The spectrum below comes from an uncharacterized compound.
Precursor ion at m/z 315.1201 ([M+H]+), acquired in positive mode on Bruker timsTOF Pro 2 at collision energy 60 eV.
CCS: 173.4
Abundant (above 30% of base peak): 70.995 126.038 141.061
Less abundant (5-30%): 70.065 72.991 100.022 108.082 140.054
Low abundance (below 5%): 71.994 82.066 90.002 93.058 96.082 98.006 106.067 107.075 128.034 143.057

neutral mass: 314.1123
precursor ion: C14H23N2O2S2+
fragments: 141.061 C7H11NS+; 140.054 C7H10NS+; 126.038 C6H8NS+
formula: C14H22N2O2S2
rdbe: 5
groups: amide; thiazole
smiles: CC(C)c1nc(CS(=O)CC(=O)NC2CCCC2)cs1
